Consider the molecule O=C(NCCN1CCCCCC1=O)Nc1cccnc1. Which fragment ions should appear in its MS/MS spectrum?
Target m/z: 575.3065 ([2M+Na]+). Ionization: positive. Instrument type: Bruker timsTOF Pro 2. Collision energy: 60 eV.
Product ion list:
- 110.060:14
- 173.129:3
- 174.130:2
- 179.109:3
- 179.117:22
- 299.147:100
